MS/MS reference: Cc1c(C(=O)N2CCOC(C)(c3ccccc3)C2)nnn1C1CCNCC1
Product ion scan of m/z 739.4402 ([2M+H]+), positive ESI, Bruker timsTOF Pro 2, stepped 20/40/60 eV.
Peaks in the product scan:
strong (>30%): 370.225 [C20H28N5O2+]
medium (5-30%): 287.151 [C15H19N4O2+]
weak (<5%): 82.066 [C5H8N+] 84.082 [C5H10N+] 136.076 165.104 236.152 [C11H18N5O+] 259.145 342.218
CCS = 280.4
